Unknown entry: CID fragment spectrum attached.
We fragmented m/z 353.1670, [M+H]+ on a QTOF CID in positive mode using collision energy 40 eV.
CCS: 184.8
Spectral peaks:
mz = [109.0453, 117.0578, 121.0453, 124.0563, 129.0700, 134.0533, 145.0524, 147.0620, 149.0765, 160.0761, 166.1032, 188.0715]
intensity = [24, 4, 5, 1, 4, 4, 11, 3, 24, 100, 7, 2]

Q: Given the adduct [M+H]+, what is the neutral mass? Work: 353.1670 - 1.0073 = 352.1597 Da.
Formula: C21H21FN2O2, +2.9 ppm, RDBE 12 (one of 57 candidates at 10 ppm).
Subformula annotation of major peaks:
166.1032 C10H13FN+, loss of C11H9NO2
160.0761 C10H10NO+, loss of C11H12FNO
149.0765 C10H10F+, loss of C11H12N2O2
145.0524 C9H7NO+, loss of C12H15FNO
109.0453 C7H6F+, loss of C14H16N2O2; fluorobenzyl
The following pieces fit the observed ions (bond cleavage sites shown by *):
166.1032 *NCC1(c2ccccc2F)CC1
160.0761 *Cc1c[nH]c2ccc(OC)cc12
149.0765 *CC1(c2ccccc2F)CC1
145.0524 *c1c[nH]c2ccc(OC)cc12
So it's COc1ccc2[nH]cc(CC(=O)NCC3(c4ccccc4F)CC3)c2c1, which fits C21H21FN2O2.
Remember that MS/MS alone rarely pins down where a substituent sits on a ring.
